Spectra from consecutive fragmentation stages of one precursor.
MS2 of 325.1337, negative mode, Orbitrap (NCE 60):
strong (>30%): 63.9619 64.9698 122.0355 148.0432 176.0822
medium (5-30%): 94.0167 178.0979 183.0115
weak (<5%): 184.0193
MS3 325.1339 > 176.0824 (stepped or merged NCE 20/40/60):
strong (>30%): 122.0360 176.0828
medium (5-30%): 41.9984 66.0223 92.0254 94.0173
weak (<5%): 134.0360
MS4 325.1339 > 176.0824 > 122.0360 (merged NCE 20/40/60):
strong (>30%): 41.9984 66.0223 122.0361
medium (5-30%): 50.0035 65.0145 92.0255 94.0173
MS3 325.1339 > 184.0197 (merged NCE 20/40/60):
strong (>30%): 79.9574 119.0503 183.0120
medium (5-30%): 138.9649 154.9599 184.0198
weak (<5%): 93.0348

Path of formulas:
C14H21N4O3S- -(C5H11NO2S)-> C9H10N3O- -(C4H6)-> C5H4N3O-
Adduct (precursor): [M-H]-. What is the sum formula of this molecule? C14H22N4O3S. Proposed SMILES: C(=O)(c1cn[nH]c1)N1CCC(S(=O)(=O)N2CCCCC2)CC1.
